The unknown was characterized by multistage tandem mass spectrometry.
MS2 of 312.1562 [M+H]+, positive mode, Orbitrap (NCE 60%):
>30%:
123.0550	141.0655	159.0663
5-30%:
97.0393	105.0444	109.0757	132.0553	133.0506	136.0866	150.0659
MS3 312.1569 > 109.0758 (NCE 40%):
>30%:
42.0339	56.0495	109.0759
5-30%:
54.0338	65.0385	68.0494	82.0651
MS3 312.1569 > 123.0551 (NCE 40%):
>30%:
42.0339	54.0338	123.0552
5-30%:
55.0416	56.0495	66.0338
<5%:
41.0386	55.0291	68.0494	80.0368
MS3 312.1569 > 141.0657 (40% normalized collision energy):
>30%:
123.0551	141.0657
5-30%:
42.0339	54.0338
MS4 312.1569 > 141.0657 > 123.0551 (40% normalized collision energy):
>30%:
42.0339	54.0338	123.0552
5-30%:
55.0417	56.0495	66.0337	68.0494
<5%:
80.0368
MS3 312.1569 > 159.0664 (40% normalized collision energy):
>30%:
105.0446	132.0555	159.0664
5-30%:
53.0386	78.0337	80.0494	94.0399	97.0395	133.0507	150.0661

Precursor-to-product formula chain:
C15H18N7O+ -(C9H11N5)-> C6H7N2O+
C15H18N7O+ -(C7H11N3O)-> C8H7N4+
1. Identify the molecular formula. C15H17N7O
2. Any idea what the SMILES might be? Cc1cc(C(=O)N(C)C2CN(c3nccnc3C#N)C2)nn1C
